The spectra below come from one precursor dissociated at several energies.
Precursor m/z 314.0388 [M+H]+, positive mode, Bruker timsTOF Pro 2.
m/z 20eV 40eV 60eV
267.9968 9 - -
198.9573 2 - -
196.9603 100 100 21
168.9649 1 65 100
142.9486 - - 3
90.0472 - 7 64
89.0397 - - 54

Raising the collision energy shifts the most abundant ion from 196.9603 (C8H6BrO+) to 168.9649 (C7H6Br+).
1. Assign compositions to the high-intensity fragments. 196.9603 C8H6BrO+; 168.9649 C7H6Br+; 90.0472 C7H6+; 89.0397 C7H5+
2. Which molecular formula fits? C13H16BrNO3
3. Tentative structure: CCOC(=O)CCNC(=O)c1ccc(Br)cc1C
